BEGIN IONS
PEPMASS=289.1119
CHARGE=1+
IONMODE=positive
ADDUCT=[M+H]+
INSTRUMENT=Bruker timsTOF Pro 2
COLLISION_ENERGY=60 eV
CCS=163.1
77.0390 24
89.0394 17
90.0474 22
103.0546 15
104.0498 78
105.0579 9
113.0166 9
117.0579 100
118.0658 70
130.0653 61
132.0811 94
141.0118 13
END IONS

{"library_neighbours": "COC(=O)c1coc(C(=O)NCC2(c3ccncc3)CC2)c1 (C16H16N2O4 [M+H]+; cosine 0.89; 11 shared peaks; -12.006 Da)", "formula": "C14H16N4OS", "fragments": "132.0811 C9H10N+; 130.0653 C9H8N+; 118.0658 C8H8N+; 117.0579 C8H7N+; 104.0498 C7H6N+; 103.0546 C8H7+; 90.0474 C7H6+; 89.0394 C7H5+", "rdbe": "9", "smiles": "Cc1nnc(CC(=O)NCC2(c3ccncc3)CC2)s1"}
